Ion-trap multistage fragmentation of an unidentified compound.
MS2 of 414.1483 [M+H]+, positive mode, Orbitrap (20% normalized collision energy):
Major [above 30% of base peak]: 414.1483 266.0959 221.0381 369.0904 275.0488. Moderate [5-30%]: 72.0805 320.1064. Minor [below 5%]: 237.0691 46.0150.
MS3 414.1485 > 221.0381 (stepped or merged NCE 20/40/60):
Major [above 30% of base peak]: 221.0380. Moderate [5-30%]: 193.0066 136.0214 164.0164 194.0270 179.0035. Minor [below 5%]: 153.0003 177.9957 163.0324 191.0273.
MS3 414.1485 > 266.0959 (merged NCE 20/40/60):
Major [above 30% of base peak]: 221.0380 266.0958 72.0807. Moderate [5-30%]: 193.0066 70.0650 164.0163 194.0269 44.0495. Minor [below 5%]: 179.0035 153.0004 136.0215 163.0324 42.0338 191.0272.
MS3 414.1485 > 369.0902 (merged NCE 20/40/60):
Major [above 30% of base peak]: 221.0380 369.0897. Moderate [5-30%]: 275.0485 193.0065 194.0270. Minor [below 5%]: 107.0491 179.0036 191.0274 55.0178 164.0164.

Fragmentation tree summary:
C21H24N3O4S+ -(C11H15NO2)-> C10H9N2O2S+
C21H24N3O4S+ -(C9H8O2)-> C12H16N3O2S+
C21H24N3O4S+ -(C2H7N)-> C19H17N2O4S+
Q: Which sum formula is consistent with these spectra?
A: C21H23N3O4S
Q: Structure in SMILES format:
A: CN(C)CCN(C(=O)CCOc1ccccc1)c1nc2cc3c(cc2s1)OCO3
